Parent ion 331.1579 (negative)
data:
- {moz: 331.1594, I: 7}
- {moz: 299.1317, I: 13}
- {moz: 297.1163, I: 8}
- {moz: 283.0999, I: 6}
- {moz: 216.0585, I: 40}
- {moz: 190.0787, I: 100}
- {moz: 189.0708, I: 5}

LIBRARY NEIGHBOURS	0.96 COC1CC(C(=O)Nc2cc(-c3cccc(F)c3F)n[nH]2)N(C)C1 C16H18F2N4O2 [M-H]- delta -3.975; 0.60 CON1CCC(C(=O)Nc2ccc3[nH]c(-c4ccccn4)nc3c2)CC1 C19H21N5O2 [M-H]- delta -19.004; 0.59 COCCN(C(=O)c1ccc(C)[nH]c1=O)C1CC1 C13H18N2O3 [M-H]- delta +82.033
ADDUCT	[M-H]-
NEUTRAL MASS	332.1649
FORMULA	C17H21FN4O2
FRAGMENTS	299.1317 C16H16FN4O-; 216.0585 C11H7FN3O-; 190.0787 C10H9FN3-
SMILES	COC1CC(C(=O)Nc2cc(-c3cc(C)ccc3F)n[nH]2)N(C)C1
NAME	(2S,4S)-N-[3-(2-fluoro-5-methylphenyl)-1H-pyrazol-5-yl]-4-methoxy-1-methylpyrrolidine-2-carboxamide
INSTRUMENT	Bruker timsTOF Pro 2
COLLISION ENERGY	40 eV
CCS	186.9
